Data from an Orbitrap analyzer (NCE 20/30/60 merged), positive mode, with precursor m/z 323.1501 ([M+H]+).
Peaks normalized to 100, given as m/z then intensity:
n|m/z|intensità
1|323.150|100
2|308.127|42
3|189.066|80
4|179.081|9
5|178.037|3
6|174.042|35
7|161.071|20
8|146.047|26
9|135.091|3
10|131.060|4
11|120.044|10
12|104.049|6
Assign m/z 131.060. C8H7N2+
Neutral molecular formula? C18H18N4O2
Structural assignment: c1nccc2c1CCCN2C(=O)c1ccc2c(OC)n(C)nc2c1
